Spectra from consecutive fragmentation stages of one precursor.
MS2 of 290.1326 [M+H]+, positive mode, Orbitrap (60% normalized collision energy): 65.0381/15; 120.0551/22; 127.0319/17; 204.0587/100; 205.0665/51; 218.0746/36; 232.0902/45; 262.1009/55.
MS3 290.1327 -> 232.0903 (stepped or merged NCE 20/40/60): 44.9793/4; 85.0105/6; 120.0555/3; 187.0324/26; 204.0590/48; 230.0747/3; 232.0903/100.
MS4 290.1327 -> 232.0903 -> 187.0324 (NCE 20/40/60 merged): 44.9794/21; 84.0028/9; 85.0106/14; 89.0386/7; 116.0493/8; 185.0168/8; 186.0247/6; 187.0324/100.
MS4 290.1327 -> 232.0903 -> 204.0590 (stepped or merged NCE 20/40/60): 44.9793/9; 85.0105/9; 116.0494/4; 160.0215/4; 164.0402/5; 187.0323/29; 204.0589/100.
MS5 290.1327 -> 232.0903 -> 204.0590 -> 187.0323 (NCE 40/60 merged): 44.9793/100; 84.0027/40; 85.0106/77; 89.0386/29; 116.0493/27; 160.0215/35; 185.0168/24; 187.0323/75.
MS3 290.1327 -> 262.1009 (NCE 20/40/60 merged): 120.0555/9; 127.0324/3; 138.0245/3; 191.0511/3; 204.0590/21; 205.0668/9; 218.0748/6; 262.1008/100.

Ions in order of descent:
C15H20N3OS+ -(C3H6O)-> C12H14N3S+ -(C2H7N)-> C10H7N2S+
C15H20N3OS+ -(C3H6O)-> C12H14N3S+ -(C2H4)-> C10H10N3S+ -(H3N)-> C10H7N2S+
C15H20N3OS+ -(C2H4)-> C13H16N3OS+
{"formula": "C15H19N3OS", "smiles": "CCNc1cc(-c2nc(C3CCOCC3)cs2)ccn1"}
